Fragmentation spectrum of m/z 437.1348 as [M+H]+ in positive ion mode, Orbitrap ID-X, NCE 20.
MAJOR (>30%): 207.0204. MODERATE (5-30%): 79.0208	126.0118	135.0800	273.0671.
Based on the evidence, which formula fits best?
C22H25ClO7
Major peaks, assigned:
273.0671 C16H14ClO2+; 207.0204 C11H8ClO2+; 135.0800 C9H11O+
Double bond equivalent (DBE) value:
10
Proposed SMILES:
CCOc1ccc(Cc2cc(C34OCC(CO)(O3)C(O)C(O)C4O)ccc2Cl)cc1
Compound:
Ertugliflozin
